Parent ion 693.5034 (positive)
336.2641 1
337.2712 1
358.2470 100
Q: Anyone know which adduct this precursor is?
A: [2M+Na]+
Q: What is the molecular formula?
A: C19H33N3O2
Q: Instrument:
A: Bruker timsTOF Pro 2
Q: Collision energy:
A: 40 eV
Q: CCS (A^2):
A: 263.3
